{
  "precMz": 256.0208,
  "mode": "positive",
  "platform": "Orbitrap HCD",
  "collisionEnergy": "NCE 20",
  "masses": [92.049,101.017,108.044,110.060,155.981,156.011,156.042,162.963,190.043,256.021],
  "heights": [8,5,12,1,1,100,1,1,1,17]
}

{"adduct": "[M+H]+", "formula": "C9H9N3O2S2", "smiles": "Nc1ccc(S(=O)(=O)Nc2nccs2)cc1", "name": "sulfathiazole"}
